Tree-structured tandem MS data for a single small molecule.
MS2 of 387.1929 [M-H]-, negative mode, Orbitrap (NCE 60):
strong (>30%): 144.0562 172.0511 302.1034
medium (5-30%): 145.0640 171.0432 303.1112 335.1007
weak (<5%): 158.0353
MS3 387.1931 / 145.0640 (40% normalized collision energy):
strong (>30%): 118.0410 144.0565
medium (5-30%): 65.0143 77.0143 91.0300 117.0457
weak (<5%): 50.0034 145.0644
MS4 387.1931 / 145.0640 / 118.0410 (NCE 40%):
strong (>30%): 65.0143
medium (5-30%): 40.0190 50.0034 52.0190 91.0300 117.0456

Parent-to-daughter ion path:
C22H23N6O-, minus C14H16N3O gives C8H7N3-, minus C2H3 gives C6H4N3-
1. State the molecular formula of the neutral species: C22H24N6O
2. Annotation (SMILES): c1cc(C(=O)Nc2ccc3nc(CN4CCCC4C)[nH]c3c2)cc2cnn(C)c12
